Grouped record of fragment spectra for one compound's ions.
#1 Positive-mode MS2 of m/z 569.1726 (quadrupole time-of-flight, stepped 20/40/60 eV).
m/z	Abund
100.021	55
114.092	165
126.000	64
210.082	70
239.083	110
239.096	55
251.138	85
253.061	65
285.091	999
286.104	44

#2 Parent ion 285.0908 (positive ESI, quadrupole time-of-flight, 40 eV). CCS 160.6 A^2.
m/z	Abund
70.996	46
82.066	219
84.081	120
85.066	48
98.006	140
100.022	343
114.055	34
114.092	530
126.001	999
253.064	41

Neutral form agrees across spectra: 284.0827 from 569.1726 as [2M+H]+; 284.0835 from 285.0908 as [M+H]+.
formula: C12H16N2O4S
fragments: from the [M+H]+ precursor, 126.001 C5H4NOS+; 114.092 C6H12NO+; 100.022 C4H6NS+; 98.006 C4H4NS+; 82.066 C5H8N+
smiles: COCC1(C(=O)O)CCCN1C(=O)c1scnc1C
